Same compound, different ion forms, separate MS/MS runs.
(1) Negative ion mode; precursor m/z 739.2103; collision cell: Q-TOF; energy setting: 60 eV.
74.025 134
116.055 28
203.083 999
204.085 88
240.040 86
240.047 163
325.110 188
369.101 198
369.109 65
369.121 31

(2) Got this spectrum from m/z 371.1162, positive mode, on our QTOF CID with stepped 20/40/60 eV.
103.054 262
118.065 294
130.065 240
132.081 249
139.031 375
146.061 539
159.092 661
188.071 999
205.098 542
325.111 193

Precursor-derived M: 370.1088 from 739.2103 as [2M-H]-, 370.1089 from 371.1162 as [M+H]+.
Deduce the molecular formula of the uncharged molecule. C20H19ClN2O3. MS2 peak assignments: from the [M+H]+ precursor, 205.098 C11H13N2O2+, 188.071 C11H10NO2+, 159.092 C10H11N2+, 146.061 C9H8NO+, 139.031 C8H8Cl+. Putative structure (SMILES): O=C(CCc1ccccc1Cl)NC(Cc1c[nH]c2ccccc12)C(=O)O. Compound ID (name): 2-[3-(2-chlorophenyl)propanamido]-3-(1H-indol-3-yl)propanoic acid.
